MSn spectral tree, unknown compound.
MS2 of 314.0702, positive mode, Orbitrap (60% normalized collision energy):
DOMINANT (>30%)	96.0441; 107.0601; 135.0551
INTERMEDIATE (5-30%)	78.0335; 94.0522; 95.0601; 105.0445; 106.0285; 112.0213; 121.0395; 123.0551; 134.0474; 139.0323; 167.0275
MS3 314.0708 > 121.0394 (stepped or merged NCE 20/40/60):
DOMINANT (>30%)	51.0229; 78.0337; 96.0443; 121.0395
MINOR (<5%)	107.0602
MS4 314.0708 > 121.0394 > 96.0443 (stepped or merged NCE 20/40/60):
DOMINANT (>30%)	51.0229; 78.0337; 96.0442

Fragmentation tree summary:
C14H12N5O2S+ -(C8H7N3OS)-> C6H5N2O+
- Adduct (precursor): [M+H]+
- Identify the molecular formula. C14H11N5O2S
- Give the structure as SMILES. O=C(CSc1nnc(-c2cccnc2)o1)Nc1ccccn1
